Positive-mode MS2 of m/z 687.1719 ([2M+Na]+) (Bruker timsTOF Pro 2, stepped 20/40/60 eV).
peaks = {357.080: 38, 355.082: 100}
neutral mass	332.0928
formula	C17H17ClN2O3
fragments	355.082 C17H17ClN2NaO3+
rdbe	10
